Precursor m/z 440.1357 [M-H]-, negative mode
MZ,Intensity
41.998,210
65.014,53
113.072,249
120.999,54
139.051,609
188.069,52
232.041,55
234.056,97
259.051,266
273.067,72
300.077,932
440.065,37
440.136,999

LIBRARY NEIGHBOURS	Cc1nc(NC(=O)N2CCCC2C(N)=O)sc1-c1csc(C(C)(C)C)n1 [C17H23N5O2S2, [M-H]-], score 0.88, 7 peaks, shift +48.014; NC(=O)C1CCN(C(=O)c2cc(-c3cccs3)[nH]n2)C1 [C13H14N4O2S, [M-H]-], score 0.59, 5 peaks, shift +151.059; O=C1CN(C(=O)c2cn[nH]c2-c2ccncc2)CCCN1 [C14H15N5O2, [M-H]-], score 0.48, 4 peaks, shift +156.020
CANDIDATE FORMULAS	C16H21ClFN9O3 (-2.3 ppm), C17H33ClN3O2PS2 (-2.4 ppm), C15H27N3O10S (+2.9 ppm), C19H22F3N5O2S (-3.7 ppm); 113 CHNOPSFCl formulas within 5 ppm
FORMULA	C19H22F3N5O2S
CLASS	Carboxylic acids and derivatives / Amino acids, peptides, and analogues
GROUPS	amide, urea, pyridine, pyrrolidine, thiazole, trifluoromethyl
SMILES	Cc1nc(NC(=O)N2CCCC2C(N)=O)sc1-c1ccnc(C(C)(C)C(F)(F)F)c1
NAME	alpelisib
INSTRUMENT	Orbitrap ID-X, MSn scans merged into one pseudo-MS2
COLLISION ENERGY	stepped or merged NCE 20/30/40/60
